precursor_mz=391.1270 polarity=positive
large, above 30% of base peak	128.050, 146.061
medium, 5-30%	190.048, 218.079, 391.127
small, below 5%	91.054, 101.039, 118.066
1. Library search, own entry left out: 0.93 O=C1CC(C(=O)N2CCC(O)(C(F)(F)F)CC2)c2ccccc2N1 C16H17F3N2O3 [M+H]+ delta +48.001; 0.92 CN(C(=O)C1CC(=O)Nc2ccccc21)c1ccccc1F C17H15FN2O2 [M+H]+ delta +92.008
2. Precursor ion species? [M+H]+
3. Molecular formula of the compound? C20H17F3N2O3
4. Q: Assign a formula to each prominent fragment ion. 218.079 C10H11F3NO+, 190.048 C8H7F3NO+, 128.050 C9H6N+
5. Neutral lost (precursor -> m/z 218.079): C10H7NO2
6. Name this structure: 4-[6-(trifluoromethoxy)-1,2,3,4-tetrahydroquinoline-1-carbonyl]-1,2,3,4-tetrahydroquinolin-2-one
7. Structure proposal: O=C1CC(C(=O)N2CCCc3cc(OC(F)(F)F)ccc32)c2ccccc2N1
8. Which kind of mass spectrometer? Bruker timsTOF Pro 2
9. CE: stepped 20/40/60 eV
10. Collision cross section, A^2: 183.8
